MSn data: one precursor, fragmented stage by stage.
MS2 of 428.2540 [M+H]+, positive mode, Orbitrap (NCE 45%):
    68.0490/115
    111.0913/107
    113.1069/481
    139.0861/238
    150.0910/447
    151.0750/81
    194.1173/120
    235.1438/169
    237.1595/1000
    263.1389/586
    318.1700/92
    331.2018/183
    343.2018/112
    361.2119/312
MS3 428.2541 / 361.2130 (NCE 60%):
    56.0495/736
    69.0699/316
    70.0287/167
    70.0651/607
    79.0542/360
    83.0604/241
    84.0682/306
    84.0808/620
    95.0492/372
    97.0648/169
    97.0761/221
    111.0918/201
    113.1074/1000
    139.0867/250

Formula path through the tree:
C24H34N3O4+, minus C4H5N gives C20H29N2O4+
FORMULA: C24H33N3O4
SMILES: COc1ccccc1OCCN1CCN(C(=O)CC2(n3cccc3)CCOCC2)CC1
NAME: EiM08-39186
